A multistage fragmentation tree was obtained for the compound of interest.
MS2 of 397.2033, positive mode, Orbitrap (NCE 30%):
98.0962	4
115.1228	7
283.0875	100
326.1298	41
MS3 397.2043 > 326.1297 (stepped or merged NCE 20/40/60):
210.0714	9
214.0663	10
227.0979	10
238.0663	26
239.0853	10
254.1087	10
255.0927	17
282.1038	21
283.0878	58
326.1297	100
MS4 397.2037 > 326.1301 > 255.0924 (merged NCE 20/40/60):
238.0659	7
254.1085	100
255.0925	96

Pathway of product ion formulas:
C22H26FN4O2+ -(C4H9N)-> C18H17FN3O2+ -(C3H5NO)-> C15H12FN2O+
Q: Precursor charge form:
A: [M+H]+
Q: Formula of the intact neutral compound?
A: C22H25FN4O2
Q: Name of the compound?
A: Toceranib
Q: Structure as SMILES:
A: Cc1[nH]c(C=C2C(=O)Nc3ccc(F)cc32)c(C)c1C(=O)NCCN1CCCC1
